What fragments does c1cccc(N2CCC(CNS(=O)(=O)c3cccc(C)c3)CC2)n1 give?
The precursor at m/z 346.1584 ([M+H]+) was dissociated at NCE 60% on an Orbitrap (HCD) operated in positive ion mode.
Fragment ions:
91.054	135	C7H7+
95.060	400	C5H7N2+
96.044	120
96.080	118	C6H10N+
107.060	999	C6H7N2+
109.064	174
119.060	248	C7H7N2+
121.076	737	C7H9N2+
133.076	137	C8H9N2+
146.084	127	C9H10N2+
147.091	223	C9H11N2+
175.123	604	C11H15N2+
